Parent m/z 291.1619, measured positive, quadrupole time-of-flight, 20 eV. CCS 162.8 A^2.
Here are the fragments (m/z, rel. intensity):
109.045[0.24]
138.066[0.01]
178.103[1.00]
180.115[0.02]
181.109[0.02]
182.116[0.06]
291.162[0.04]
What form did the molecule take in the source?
[M+H]+
What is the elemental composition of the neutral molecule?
C15H19FN4O
Compound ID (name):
5-({cyclopropyl[(2-fluorophenyl)methyl]amino}methyl)-N,N-dimethyl-1,2,4-oxadiazol-3-amine
Which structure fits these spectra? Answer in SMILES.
c1(F)ccccc1CN(Cc1nc(N(C)C)no1)C1CC1
